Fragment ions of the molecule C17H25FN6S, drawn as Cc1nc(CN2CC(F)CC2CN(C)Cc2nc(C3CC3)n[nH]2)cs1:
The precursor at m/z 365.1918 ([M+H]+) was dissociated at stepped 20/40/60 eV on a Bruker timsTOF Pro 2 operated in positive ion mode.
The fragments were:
INTENSE, above 30% of base peak | 213.0866 [C10H14FN2S+], 112.0223 [C5H6NS+]
MODERATE, 5-30% | 365.1931 [C17H26FN6S+], 70.9959
FAINT, below 5% | 193.0796 [C10H13N2S+]
